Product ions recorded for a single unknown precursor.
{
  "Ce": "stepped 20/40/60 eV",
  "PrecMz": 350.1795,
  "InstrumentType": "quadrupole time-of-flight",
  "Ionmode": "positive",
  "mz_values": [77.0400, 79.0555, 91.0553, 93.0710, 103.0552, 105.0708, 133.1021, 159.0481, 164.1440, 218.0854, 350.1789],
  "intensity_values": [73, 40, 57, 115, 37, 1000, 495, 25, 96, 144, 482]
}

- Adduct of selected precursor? [M+H]+
- Determine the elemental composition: C19H27NO3S
- Structure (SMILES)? Cc1ccc(CC(C)N(C)C(=O)C2CC23CCS(=O)(=O)CC3)cc1
- Proper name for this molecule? N-methyl-N-[1-(4-methylphenyl)propan-2-yl]-6,6-dioxo-6lambda6-thiaspiro[2.5]octane-1-carboxamide
